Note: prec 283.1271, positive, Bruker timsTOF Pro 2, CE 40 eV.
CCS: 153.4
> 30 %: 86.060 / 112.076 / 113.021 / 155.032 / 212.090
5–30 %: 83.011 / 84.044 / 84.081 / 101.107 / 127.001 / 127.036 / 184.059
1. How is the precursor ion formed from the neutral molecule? [M+H]+
2. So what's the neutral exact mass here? 282.1191
3. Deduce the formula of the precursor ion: C11H18F3N2O3+
4. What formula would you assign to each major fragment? 212.090 C8H13F3NO2+; 155.032 C5H6F3O2+; 113.021 C3H4F3O+; 112.076 C6H10NO+; 86.060 C4H8NO+
5. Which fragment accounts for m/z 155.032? C5H6F3O2+
6. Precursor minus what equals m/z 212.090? C3H5NO
7. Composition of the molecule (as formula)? C11H17F3N2O3
8. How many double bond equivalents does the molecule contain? 3
9. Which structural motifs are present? amide, lactam, trifluoromethyl
10. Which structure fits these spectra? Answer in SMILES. C(OCCC(=O)N1CCCNC(=O)C1C)C(F)(F)F
